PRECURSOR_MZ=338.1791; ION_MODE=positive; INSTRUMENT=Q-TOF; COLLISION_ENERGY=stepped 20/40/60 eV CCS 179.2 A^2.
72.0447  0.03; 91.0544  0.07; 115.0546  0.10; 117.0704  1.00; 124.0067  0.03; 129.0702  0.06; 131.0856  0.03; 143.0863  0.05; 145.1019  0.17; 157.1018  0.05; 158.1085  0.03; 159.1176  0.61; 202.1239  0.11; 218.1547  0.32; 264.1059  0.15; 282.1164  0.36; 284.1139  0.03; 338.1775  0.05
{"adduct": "[M+H]+", "neutral_mass": "337.1712", "formula": "C18H27NO3S", "precursor_ion": "C18H28NO3S+", "smiles": "CC1(CNC(=O)CS(=O)(=O)C(C)(C)C)CCCc2ccccc21"}
